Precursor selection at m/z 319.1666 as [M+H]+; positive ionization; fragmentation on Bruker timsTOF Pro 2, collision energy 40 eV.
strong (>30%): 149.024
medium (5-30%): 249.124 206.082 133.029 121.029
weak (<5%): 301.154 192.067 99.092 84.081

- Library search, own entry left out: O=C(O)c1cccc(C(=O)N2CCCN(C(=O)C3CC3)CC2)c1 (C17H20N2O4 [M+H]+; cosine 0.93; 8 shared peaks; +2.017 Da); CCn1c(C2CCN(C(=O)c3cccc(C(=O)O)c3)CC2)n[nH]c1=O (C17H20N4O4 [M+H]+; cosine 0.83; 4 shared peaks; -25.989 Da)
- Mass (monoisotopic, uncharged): 318.1580
- Molecular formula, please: C17H22N2O4
- SMILES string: CC(C)C(=O)N1CCCN(C(=O)c2cccc(C(=O)O)c2)CC1
- Identify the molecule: 3-[4-(2-methylpropanoyl)-1,4-diazepane-1-carbonyl]benzoic acid
